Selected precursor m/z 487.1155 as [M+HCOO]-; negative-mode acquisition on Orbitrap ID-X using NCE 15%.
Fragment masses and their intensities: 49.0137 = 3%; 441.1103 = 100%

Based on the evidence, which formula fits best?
C19H24Cl2N4O4
Write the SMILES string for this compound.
COCCN1C(=O)CN(C2CCN(CC(=O)Nc3ccc(Cl)c(Cl)c3)CC2)C1=O
